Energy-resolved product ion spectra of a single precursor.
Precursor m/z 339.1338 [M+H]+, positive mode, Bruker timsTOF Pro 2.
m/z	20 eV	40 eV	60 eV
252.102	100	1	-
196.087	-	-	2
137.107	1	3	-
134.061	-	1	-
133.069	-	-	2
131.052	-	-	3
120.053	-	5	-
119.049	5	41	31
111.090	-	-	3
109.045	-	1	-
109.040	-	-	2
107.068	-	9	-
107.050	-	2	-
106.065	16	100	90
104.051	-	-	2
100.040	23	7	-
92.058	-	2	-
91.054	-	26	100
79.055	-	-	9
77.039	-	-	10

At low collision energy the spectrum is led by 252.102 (C16H14NO2+); at high energy, 91.054 (C7H7+) takes over.
Fragments	252.102 C16H14NO2+, 119.049 C8H7O+, 106.065 C7H8N+, 100.040 C4H6NO2+, 91.054 C7H7+, 77.039 C6H5+
Formula	C19H18N2O4
Smiles	O=C(Nc1ccc(CN2CCOC2=O)cc1)C1Cc2ccccc2O1
